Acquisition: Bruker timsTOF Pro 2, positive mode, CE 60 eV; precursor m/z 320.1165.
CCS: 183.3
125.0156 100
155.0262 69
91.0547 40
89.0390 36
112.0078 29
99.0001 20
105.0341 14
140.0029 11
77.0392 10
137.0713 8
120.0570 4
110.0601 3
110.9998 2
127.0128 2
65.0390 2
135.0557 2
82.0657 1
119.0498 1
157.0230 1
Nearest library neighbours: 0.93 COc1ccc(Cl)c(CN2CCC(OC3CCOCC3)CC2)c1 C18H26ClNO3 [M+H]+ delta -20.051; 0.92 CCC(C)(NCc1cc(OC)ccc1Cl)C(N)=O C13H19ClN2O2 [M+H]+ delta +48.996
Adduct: [M+H]+
Neutral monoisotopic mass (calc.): 319.1088
Elemental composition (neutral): C16H18ClN3O2
Formula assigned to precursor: C16H19ClN3O2+
Which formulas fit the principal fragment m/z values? 155.0262 C8H8ClO+; 125.0156 C7H6Cl+; 91.0547 C7H7+
SMILES: COc1ccc(Cl)c(Cn2cnc3c(c2=O)CCNCC3)c1
Annotated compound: 3-[(2-chloro-5-methoxyphenyl)methyl]-3H,4H,5H,6H,7H,8H,9H-pyrimido[4,5-d]azepin-4-one
